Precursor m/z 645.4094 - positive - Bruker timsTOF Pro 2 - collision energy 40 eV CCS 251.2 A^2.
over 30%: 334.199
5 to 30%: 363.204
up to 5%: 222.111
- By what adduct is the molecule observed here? [2M+Na]+
- MONOISOTOPIC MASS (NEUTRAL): 311.2097
- What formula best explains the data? C17H29NO4
- From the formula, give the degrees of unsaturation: 4
- Please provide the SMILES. COC1CCCC(OC(=O)CC(C)NC(=O)C2CCCC2)C1
